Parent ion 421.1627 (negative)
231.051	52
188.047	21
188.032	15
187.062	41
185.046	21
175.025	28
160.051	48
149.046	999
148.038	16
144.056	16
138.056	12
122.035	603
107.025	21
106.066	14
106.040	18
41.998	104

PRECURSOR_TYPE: [M-H]-. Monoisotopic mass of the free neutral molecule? 422.1703. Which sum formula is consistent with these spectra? C21H22N6O4. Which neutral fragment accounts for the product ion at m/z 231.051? C11H14N2O. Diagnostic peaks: 41.998 = cyanate. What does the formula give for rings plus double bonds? 14. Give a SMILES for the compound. Cc1ccc(N2CCN(C(=O)CCC(=O)Nc3ccc4[nH]c(=O)[nH]c4n3)CC2=O)cc1. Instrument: Orbitrap ID-X. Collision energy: NCE 60%.
